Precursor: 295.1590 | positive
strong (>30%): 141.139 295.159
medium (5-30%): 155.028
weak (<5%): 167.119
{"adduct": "[M+H]+", "neutral_mass": "294.1514", "formula": "C14H22N4OS", "fragments": "167.119 C9H15N2O+, 155.028 C6H7N2OS+, 141.139 C8H17N2+", "smiles": "CNc1snc(C)c1C(=O)N1CCC2CCC(C1)N2C", "instrument": "Bruker timsTOF Pro 2", "collision_energy": "20 eV", "ccs": "166.8"}
